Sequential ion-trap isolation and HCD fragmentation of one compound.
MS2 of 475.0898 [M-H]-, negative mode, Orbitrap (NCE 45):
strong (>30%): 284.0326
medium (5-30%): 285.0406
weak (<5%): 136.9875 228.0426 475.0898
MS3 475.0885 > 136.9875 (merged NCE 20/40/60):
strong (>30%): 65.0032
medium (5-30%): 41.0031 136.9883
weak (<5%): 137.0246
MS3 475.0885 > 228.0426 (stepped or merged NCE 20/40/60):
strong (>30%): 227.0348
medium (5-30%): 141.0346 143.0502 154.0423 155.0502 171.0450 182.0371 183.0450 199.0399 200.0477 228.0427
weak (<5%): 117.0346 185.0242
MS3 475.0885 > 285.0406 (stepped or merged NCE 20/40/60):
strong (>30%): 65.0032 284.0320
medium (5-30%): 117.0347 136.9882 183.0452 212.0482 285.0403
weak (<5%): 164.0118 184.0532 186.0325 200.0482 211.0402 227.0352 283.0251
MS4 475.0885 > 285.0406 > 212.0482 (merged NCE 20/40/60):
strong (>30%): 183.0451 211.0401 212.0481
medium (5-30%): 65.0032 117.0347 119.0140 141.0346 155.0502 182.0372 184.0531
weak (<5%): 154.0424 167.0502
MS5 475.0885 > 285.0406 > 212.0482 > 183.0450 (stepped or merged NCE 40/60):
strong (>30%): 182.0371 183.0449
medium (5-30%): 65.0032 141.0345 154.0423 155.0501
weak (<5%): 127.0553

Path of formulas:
C22H19O12- -(C16H18O8)-> C6HO4-
C22H19O12- -(C7H10O6)-> C15H9O6-
Which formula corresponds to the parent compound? C22H20O12
Translate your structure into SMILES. COC(=O)C1OC(Oc2cc3oc(-c4ccc(O)cc4)cc(=O)c3c(O)c2O)C(O)C(O)C1O
Molecule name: Scutellarin methylester
Natural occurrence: Scoparia dulcis
